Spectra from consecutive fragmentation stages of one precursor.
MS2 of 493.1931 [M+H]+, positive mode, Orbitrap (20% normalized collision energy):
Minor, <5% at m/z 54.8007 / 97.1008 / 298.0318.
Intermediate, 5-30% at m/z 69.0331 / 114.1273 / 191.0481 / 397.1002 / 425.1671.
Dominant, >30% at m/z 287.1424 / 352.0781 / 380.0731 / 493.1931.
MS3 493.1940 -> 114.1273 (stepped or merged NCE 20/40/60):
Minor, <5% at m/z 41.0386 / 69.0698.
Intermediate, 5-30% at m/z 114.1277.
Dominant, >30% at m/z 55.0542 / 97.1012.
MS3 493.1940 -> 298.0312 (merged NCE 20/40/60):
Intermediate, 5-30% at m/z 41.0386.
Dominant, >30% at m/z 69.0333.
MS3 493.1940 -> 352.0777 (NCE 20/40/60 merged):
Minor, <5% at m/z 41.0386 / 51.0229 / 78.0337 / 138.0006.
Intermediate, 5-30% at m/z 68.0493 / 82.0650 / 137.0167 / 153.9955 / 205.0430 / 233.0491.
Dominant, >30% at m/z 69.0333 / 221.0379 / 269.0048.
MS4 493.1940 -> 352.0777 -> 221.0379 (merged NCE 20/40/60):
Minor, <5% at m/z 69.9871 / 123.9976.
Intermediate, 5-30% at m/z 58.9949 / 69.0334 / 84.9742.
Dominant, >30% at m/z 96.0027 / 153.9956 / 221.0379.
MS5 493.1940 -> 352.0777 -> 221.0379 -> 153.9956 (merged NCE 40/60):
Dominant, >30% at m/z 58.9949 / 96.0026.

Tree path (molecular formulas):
C23H33N4O4S2+ -(C16H17N3O4S2)-> C7H16N+
C23H33N4O4S2+ -(C12H21NO)-> C11H12N3O3S2+
C23H33N4O4S2+ -(C8H15NO)-> C15H18N3O3S2+
1. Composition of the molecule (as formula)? C23H32N4O4S2
2. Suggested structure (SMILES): Cc1sc(-c2noc(C3CC3)n2)cc1S(=O)(=O)N1CCC(C(=O)NC2CCC(C)CC2)CC1
